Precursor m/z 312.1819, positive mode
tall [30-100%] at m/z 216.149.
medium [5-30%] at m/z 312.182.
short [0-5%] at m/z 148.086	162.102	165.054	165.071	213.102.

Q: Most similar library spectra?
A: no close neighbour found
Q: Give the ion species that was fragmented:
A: [M+H]+
Q: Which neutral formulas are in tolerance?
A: C17H21N5O (0.0 ppm), C13H26FNO6 (+0.7 ppm), C9H25N7O3S (+2.1 ppm), C14H22FN5O2 (-3.6 ppm), C16H25NO5 (+4.3 ppm); 9 CHNOPSFCl formulas within 5 ppm
Q: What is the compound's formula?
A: C17H21N5O
Q: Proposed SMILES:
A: O=c1ccncn1CC1CCN(c2ncnc3c2CCC3)CC1
Q: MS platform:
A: Orbitrap ID-X
Q: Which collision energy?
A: 30% (normalized)
